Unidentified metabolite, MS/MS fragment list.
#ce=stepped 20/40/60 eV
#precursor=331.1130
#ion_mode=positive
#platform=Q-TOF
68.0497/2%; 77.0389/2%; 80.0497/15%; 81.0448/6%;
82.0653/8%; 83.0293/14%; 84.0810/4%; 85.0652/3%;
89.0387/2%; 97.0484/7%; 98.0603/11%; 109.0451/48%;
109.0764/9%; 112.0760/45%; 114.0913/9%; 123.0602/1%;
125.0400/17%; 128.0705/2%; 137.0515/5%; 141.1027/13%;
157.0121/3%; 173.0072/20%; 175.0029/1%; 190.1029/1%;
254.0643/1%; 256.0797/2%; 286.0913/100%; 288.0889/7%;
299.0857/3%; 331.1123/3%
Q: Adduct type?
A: [M+H]+
Q: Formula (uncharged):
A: C14H19FN2O4S
Q: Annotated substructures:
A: amide; methoxy; sulfonamide; benzene ring; pyrrolidine; aryl fluoride
Q: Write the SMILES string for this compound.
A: COCC1(C(N)=O)CCCN1S(=O)(=O)c1ccc(C)cc1F
